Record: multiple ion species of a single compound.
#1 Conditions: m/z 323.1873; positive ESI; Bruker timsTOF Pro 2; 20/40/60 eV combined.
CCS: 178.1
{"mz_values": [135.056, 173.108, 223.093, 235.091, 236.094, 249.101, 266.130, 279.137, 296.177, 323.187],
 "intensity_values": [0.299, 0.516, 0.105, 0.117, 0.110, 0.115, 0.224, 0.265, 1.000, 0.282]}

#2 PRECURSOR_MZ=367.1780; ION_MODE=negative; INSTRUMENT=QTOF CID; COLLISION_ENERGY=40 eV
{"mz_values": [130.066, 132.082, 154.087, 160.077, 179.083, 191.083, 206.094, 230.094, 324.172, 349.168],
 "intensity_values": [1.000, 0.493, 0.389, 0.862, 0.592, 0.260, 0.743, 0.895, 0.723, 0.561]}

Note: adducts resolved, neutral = 322.1800 from 323.1873 as [M+H]+, 322.1798 from 367.1780 as [M+HCOO]-.
formula: C19H22N4O
fragments: from the [M+HCOO]- precursor, 160.077 C10H10NO-; 132.082 C9H10N-; 130.066 C9H8N-
smiles: C(=O)(c1cncnc1CC)N1CCN(C2CC2)c2c(C)cccc21
